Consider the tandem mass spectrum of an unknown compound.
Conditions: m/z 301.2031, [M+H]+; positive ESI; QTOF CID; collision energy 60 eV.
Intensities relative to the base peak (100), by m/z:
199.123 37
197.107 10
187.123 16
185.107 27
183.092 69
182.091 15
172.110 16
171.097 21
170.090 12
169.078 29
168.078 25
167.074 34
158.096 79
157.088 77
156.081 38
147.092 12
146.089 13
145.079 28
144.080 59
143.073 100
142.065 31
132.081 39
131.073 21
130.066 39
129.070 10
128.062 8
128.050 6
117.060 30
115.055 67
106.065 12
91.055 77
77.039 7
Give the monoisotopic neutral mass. 300.1950. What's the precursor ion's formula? C17H25N4O+. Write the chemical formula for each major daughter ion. 199.123 C13H15N2+, 183.092 C12H11N2+, 167.074 C12H9N+, 156.081 C11H10N+, 91.055 C7H7+. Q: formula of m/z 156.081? C11H10N+. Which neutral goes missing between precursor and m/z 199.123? C4H10N2O. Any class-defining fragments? 77.039 = phenyl. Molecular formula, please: C17H24N4O. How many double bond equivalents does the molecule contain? 8. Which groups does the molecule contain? amide; tertiary amine; benzene ring; pyrazole. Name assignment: N-{[3,5-dimethyl-1-(2-methylphenyl)-1H-pyrazol-4-yl]methyl}-2-(dimethylamino)acetamide. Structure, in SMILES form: Cc1ccccc1-n1nc(C)c(CNC(=O)CN(C)C)c1C.
